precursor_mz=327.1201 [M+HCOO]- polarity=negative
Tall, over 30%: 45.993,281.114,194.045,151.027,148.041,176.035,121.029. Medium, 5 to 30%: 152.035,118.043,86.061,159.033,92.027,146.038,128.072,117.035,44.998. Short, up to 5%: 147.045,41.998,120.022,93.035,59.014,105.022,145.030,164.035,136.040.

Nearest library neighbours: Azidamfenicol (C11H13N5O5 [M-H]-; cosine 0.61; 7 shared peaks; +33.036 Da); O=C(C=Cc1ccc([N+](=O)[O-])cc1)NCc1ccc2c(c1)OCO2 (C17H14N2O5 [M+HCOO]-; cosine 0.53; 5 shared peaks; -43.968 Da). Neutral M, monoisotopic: 282.1216. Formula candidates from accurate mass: C13H18N2O5 (+1.2 ppm), C11H20F2N2O2S (+1.9 ppm), C10H19FN2O6 (-2.9 ppm); 13 CHNOPSFCl formulas within 5 ppm. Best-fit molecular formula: C13H18N2O5. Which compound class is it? Benzenoids > Benzene and substituted derivatives. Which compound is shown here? Corynecin III. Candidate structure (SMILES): O=C(NC(CO)C(O)c1ccc([N+](=O)[O-])cc1)C(C)C. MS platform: Orbitrap ID-X, MSn scans merged into one pseudo-MS2. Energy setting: merged NCE 15/20/40/60.
